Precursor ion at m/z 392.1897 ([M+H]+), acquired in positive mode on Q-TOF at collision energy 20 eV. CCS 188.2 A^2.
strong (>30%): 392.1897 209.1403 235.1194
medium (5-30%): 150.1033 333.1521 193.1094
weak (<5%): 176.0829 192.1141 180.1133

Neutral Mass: 391.1820
Candidate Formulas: C19H23F2N5O2 (+1.1 ppm), C22H22FN5O (+4.1 ppm), C13H26ClN9O3 (-5.9 ppm); 76 CHNOPSFCl formulas within 10 ppm
Formula: C19H23F2N5O2
Groups: amide, urea, benzene ring, pyrrolidine, pyrazole, aryl fluoride
Smiles: CC(=O)NC1CN(C(=O)NCCc2cc(F)ccc2F)CC1c1ccnn1C
Name: (3S,4R)-N-[2-(2,5-difluorophenyl)ethyl]-3-acetamido-4-(1-methyl-1H-pyrazol-5-yl)pyrrolidine-1-carboxamide
